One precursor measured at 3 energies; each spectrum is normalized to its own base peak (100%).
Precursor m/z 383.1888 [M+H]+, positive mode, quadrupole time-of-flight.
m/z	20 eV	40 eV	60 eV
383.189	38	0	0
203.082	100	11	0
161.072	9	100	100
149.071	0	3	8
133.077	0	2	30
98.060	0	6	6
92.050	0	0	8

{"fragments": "203.082 C11H11N2O2+, 133.077 C8H9N2+", "formula": "C21H23FN4O2", "smiles": "Cn1c(=O)n(CCC(=O)N2CCNCC2c2cccc(F)c2)c2ccccc21"}
